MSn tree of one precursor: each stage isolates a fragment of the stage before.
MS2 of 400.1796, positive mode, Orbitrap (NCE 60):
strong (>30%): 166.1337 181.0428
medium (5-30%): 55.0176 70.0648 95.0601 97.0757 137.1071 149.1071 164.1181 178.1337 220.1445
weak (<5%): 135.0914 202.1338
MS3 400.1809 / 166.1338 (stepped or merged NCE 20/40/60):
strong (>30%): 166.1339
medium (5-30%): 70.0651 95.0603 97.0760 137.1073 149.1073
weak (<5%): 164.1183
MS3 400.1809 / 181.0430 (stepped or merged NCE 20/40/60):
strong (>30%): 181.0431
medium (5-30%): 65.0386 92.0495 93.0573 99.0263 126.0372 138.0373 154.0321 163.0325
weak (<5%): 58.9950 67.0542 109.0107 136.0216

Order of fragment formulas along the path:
C20H26N5O2S+, minus C11H10N2O2S gives C9H16N3+
C20H26N5O2S+, minus C12H17N3O gives C8H9N2OS+
ADDUCT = [M+H]+
FORMULA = C20H25N5O2S
SMILES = c1(C)sc2ncn(CCC(=O)N3CCCC(c4cc(C)[nH]n4)C3)c(=O)c2c1C
NAME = 5,6-dimethyl-3-{3-[3-(3-methyl-1H-pyrazol-5-yl)piperidin-1-yl]-3-oxopropyl}-3H,4H-thieno[2,3-d]pyrimidin-4-one
